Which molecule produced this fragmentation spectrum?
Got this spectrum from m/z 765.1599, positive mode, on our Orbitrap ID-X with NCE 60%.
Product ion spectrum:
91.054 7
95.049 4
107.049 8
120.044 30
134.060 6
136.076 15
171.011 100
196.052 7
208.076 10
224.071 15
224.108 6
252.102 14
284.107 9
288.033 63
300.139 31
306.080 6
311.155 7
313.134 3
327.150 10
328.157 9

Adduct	[M]+
Fragments	306.080 C15H16NO4S+, 171.011 C7H7O3S+, 95.049 C6H7O+, 91.054 C7H7+
Formula	C37H37N2O10S3+
Class	Phenylmethylamines
Groups	phenol; aniline nitrogen; sulfonic acid; benzene ring
Smiles	N(CC)(Cc1cccc(S(=O)(=O)O)c1)c1ccc(C(=C2C=CC(=[N+](CC)Cc3cccc(S(=O)(=O)O)c3)C=C2)c2ccc(O)cc2S(=O)(=O)O)cc1
